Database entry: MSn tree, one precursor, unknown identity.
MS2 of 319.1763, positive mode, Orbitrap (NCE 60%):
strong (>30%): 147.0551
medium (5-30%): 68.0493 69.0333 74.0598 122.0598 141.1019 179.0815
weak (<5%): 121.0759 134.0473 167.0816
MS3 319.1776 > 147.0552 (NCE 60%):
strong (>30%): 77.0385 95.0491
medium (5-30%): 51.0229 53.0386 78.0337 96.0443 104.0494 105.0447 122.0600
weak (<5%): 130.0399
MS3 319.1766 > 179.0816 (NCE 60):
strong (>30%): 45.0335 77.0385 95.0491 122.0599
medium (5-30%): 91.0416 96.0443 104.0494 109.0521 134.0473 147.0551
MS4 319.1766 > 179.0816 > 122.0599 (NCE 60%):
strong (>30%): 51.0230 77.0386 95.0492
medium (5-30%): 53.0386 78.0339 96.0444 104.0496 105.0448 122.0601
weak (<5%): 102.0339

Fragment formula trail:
C16H23N4O3+ -(C8H16N2O2)-> C8H7N2O+
C16H23N4O3+ -(C7H12N2O)-> C9H11N2O2+ -(C2H3NO)-> C7H8NO+
- Determine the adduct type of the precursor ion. [M+H]+
- What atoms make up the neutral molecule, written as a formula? C16H22N4O3
- Putative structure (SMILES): COCCc1ccnc(NC(=O)N2CC(NC(=O)C3CC3)C2)c1
